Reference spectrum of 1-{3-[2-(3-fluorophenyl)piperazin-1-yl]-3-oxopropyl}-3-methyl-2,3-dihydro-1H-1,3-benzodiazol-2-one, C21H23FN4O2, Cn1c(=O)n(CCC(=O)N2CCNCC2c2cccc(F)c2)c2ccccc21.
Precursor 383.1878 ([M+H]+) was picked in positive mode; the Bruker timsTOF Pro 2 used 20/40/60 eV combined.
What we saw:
| m/z (Th) | intensity |
| ----- | ----- |
| 161.071 | 100 |
| 203.082 | 56 |
| 383.189 | 18 |
| 133.077 | 12 |
| 98.060 | 6 |
| 149.071 | 5 |
| 92.050 | 3 |
CCS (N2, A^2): 189.9
